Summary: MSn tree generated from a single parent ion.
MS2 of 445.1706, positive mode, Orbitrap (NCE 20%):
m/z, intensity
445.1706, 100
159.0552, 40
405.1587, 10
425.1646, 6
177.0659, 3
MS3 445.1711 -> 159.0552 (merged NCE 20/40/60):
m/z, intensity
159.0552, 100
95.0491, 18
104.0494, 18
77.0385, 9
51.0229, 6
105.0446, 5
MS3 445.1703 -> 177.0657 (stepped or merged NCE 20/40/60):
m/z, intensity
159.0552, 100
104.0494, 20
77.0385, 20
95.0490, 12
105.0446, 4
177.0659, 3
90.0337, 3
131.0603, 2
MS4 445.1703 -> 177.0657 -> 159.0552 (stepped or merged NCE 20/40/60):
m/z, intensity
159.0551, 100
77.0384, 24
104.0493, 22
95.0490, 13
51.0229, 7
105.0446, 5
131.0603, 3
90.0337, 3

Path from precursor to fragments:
C20H20F3N8O+ -(C11H13F3N6)-> C9H7N2O+
{"adduct": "[M+H]+", "formula": "C20H19F3N8O", "smiles": "Cn1nc(C(=O)N2CCCN(c3ccc4nnc(C(F)(F)F)n4n3)CC2)c2ccccc21"}
